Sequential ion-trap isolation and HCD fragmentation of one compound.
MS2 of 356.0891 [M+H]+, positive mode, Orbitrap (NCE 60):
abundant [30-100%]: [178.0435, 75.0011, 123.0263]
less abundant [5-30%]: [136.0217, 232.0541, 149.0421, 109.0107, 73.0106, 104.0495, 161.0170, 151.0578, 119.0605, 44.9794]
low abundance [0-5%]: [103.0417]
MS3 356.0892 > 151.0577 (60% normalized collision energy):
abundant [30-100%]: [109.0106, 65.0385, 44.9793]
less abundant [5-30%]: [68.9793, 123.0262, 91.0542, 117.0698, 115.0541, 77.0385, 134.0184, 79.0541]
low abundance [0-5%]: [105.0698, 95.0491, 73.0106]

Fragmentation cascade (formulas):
C18H18N3OS2+ -(C9H7N3OS)-> C9H11S+
Molecular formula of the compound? C18H17N3OS2
Deduced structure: c1cccc(-c2nnc(NC(=O)C(CC)Sc3ccccc3)s2)c1
